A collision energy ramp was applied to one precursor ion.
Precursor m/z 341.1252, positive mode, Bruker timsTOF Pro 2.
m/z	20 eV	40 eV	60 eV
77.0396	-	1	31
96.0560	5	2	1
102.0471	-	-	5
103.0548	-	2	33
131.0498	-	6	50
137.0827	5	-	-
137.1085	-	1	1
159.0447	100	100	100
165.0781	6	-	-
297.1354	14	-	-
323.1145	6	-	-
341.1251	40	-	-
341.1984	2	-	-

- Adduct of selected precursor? [M+H]+
- Fragmentation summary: 297.1354 C16H17N4O2+, 159.0447 C10H7O2+, 131.0498 C9H7O+, 103.0548 C8H7+, 77.0396 C6H5+
- Formula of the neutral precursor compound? C17H16N4O4
- Report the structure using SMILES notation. Cc1cccc2c(C(=O)N3Cc4nnc(C)n4CC3C(=O)O)coc12
